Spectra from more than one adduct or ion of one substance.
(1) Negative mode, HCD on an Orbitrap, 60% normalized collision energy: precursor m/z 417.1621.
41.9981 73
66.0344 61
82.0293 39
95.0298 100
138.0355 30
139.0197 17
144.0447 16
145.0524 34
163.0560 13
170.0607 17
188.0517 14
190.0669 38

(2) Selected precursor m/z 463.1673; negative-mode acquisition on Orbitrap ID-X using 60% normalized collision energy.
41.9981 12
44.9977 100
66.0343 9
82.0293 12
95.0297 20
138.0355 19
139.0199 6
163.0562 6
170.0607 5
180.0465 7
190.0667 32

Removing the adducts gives 418.1694 from 417.1621 as [M-H]-, 418.1691 from 463.1673 as [M+HCOO]-.
- Which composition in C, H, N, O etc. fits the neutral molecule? C25H23FN2O3
- Main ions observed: from the [M-H]- precursor, 190.0669 C11H9FNO-, 95.0298 C6H4F-, 82.0293 C4H4NO-, 66.0344 C4H4N-, 41.9981 CNO-
- Structure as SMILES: O=C(NCc1ccc(-c2ccccc2)cc1)C1CC(O)CN1C(=O)c1ccc(F)cc1
